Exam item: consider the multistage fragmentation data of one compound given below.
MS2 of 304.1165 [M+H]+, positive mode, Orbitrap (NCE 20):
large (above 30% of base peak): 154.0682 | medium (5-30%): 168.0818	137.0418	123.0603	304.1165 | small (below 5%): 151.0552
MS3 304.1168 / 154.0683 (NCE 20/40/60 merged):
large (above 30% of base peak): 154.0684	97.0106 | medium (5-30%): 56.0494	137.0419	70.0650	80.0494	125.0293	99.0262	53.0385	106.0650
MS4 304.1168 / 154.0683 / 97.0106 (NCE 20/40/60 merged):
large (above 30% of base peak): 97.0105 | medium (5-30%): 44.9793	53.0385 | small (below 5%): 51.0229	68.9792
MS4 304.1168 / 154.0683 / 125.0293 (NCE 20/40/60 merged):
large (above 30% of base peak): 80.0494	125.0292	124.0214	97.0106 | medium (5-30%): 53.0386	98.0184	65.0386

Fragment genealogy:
C17H19FNOS+, minus C9H7FO gives C8H12NS+, minus C3H7N gives C5H5S+
C17H19FNOS+, minus C9H7FO gives C8H12NS+, minus C2H5 gives C6H7NS+
Formula: C17H18FNOS
Smiles: c1sccc1C1(CNC(=O)CCc2ccccc2F)CC1
